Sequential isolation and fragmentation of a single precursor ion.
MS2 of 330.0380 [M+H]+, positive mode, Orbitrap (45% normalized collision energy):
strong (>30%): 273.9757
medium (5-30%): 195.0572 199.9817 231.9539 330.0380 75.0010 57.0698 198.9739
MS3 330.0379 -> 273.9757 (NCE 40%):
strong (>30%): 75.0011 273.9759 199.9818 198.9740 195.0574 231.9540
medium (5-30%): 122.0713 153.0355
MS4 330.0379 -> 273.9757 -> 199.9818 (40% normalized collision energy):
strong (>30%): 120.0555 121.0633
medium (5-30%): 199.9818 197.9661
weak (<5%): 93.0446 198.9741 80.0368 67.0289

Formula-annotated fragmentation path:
C11H17BrN5S+ -(C4H8)-> C7H9BrN5S+
FORMULA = C11H16BrN5S
SMILES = Cc1c(Br)c(-c2nnc(NCC(C)C)s2)nn1C
NAME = N-[5-(4-bromo-1,5-dimethyl-1H-pyrazol-3-yl)-1,3,4-thiadiazol-2-yl]-N-isobutylamine
